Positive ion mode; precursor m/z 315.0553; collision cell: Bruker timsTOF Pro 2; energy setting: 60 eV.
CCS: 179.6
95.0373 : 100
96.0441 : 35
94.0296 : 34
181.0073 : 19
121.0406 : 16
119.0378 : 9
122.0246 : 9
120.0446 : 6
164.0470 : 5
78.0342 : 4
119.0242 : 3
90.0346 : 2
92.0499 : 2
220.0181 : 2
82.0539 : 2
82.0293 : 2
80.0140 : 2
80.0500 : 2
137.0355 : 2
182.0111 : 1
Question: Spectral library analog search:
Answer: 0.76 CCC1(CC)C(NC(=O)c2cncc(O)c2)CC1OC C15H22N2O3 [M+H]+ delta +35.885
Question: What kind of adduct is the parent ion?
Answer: [M+H]+
Question: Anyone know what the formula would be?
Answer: C14H10N4O3S
Question: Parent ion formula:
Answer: C14H11N4O3S+
Question: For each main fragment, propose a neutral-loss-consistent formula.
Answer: 122.0246 C6H4NO2+; 121.0406 C6H5N2O+; 94.0296 C5H4NO+; 78.0342 C5H4N+
Question: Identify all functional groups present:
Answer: amide, pyridine, furan
Question: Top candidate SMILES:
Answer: O=C(Nc1nnc(C=Cc2ccco2)s1)c1cncc(O)c1
Question: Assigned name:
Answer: N-{5-[2-(furan-2-yl)ethenyl]-1,3,4-thiadiazol-2-yl}-5-hydroxypyridine-3-carboxamide
